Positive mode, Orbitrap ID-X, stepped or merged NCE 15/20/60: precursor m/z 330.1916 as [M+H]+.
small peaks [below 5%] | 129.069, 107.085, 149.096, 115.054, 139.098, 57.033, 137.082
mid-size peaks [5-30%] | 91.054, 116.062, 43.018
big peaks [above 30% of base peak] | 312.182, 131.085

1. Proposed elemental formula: C17H23N5O2
2. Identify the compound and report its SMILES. Cc1nc2n(n1)CCN(C(=O)NCc1ccc(C(C)(C)O)cc1)C2
